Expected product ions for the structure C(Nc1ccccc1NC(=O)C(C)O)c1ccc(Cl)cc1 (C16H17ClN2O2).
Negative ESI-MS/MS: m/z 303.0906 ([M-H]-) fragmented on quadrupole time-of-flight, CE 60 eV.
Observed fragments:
117.0465;1.000, 133.0413;0.870, 106.0531;0.175, 108.0459;0.106, 111.0027;0.050
